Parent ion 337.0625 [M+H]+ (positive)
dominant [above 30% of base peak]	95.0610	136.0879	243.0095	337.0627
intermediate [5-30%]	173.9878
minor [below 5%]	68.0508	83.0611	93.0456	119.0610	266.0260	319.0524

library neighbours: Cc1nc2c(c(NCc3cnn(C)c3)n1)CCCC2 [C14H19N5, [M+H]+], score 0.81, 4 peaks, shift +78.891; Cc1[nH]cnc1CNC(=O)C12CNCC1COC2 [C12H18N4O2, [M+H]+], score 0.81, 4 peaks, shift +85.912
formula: C15H14Cl2N4O
precursor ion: C15H15Cl2N4O+
fragments: 243.0095 C10H9Cl2N2O+; 173.9878 C7H6Cl2N+; 95.0610 C5H7N2+
smiles: O=C1C(NCc2cncnc2)CCN1c1ccc(Cl)cc1Cl
instrument: Bruker timsTOF Pro 2
collision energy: 20 eV
ccs: 175.6
